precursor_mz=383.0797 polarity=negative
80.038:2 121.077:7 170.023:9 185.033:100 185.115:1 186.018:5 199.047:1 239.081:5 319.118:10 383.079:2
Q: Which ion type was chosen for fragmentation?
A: [M-H]-
Q: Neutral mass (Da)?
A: 384.0868
Q: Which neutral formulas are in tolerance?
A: C16H15F3N4O2S (+0.5 ppm), C15H22F2O5S2 (-1.8 ppm), C13H16F4N4O3S (-2.5 ppm), C8H20ClF3N8S2 (-6.0 ppm); 184 CHNOPSFCl formulas within 10 ppm
Q: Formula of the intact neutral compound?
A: C16H15F3N4O2S
Q: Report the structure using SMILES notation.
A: N#Cc1ccc(S(=O)(=O)NCC2CCn3ccnc3C2)cc1C(F)(F)F
Q: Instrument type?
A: Bruker timsTOF Pro 2
Q: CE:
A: 40 eV
Q: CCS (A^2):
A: 184.7
